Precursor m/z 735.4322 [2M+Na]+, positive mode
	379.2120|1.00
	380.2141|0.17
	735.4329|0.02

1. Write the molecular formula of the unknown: C20H28N4O2
2. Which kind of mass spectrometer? Bruker timsTOF Pro 2
3. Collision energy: 20/40/60 eV combined
4. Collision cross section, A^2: 276.3
